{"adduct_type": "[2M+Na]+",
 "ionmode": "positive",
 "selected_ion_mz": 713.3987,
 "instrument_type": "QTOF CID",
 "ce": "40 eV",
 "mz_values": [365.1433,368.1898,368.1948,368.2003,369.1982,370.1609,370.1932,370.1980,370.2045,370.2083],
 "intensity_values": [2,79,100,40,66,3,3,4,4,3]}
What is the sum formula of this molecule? C19H27N3O3. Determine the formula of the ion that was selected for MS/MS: C38H54N6NaO6+. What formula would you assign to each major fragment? 368.1948 C19H27N3NaO3+.
